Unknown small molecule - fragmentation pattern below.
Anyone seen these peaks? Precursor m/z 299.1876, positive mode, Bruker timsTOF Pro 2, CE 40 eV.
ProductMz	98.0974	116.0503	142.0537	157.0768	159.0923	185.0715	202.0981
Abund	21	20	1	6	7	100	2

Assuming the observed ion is [M+H]+, M is 299.1876 - 1.0073 = 298.1803 Da.
Searched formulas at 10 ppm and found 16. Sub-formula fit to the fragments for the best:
C9H24ClFN8 +2.3 ppm, 64%
C17H22N4O +3.2 ppm, 86%
C17H30S2 +4.8 ppm, 0%
C9H26N6O3S +5.4 ppm, 65%
C10H19FN10 +8.4 ppm, 17%
Second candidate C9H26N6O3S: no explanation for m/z 159.0923. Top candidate C17H22N4O: C10H11N2+.
On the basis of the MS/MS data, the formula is C17H22N4O (+3.2 ppm; 9 rings and double bonds).
Fragment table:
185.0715 C11H9N2O+, loss of C6H14N2
159.0923 C10H11N2+, loss of C7H12N2O
157.0768 C10H9N2+, loss of C7H14N2O
98.0974 C6H12N+, loss of C11H11N3O
Cleaved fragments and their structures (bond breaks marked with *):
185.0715 *C(=O)c1cc(-c2ccccc2)nn1C
159.0923 *c1cc(-c2ccccc2)nn1C
157.0768 *c1cc(-c2ccccc2)nn1C
98.0974 *CC1CCNCC1
Candidate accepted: c1cccc(-c2cc(C(=O)NCC3CCNCC3)n(C)n2)c1, C17H22N4O.
